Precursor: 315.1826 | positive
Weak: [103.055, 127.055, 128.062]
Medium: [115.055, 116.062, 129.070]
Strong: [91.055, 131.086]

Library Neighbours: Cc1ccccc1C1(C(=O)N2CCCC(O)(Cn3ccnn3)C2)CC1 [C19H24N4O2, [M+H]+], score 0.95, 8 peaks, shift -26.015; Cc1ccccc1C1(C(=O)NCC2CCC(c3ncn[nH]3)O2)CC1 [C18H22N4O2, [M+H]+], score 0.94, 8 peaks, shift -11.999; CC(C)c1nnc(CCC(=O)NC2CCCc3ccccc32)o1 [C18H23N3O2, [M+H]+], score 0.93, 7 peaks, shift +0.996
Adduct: [M+H]+
Formula: C17H22N4O2
Fragments: 131.086 C10H11+; 116.062 C9H8+; 91.055 C7H7+
Diagnostic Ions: 91.055 = benzyl/tropylium
Smiles: C(=O)(NCCc1nc(C)no1)N(C)C1CCc2ccccc2C1
Instrument: Bruker timsTOF Pro 2
Collision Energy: 60 eV
Ccs: 173.8
